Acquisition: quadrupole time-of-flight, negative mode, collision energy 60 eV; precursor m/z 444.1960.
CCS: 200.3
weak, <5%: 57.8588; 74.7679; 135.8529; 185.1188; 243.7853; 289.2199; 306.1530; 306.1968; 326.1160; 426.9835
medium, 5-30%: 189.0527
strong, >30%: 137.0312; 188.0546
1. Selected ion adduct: [M+HCOO]-
2. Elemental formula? C22H29N3O2S
3. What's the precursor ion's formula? C23H30N3O4S-
4. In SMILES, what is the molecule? CC(C)C(=O)NCC1CCCN(C(=O)c2c(-n3cccc3)sc3c2CCC3)C1
